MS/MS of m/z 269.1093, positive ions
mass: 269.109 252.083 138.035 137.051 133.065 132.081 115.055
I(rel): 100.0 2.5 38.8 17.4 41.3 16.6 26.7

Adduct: [M+H]+
Formula: C16H13FN2O
Smiles: N#Cc1c(F)cccc1NC1c2ccccc2CC1O
Instrument: Bruker timsTOF Pro 2
Collision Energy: 20 eV
Ccs: 158.0
